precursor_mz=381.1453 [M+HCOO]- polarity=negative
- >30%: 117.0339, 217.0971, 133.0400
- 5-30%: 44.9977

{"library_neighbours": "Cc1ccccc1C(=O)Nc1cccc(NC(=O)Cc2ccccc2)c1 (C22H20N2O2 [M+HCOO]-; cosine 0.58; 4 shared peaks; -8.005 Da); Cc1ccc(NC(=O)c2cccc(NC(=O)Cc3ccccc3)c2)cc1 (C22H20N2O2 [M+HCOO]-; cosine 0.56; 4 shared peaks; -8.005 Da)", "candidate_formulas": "C7H23Cl2FN10 (+0.8 ppm), C20H20N2O3 (-0.9 ppm), C15H29ClN2S2 (+3.1 ppm), C15H23F3N2OS (-3.6 ppm); 26 CHNOPSFCl formulas within 5 ppm", "formula": "C20H20N2O3", "precursor_ion": "C21H21N2O5-", "smiles": "CC(C)CC(=O)Nc1ccc(NC(=O)c2cc3ccccc3o2)cc1", "instrument": "Orbitrap ID-X", "collision_energy": "60% (normalized)"}
